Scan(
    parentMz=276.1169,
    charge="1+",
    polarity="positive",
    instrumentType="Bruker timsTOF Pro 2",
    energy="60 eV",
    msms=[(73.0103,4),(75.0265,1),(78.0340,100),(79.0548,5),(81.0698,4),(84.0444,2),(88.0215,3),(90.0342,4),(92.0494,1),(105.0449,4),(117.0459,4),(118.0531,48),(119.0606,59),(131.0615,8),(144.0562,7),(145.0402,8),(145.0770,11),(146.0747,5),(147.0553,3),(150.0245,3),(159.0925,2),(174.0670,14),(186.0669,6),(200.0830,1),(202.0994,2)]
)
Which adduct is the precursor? [M+H]+
Determine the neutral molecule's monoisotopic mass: 275.1092
Which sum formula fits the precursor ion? C14H18N3OS+
Assigned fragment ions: 174.0670 C9H8N3O+; 145.0402 C8H5N2O+; 119.0606 C7H7N2+; 118.0531 C7H6N2+; 78.0340 C5H4N+
State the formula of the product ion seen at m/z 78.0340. C5H4N+
Precursor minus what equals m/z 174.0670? C5H10S
Give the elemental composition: C14H17N3OS
Sum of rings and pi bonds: 8
Functional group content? amide; thioether; pyridine; imidazole
Which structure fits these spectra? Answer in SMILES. CC1CN(C(=O)c2cnc3ccccn23)CC(C)S1
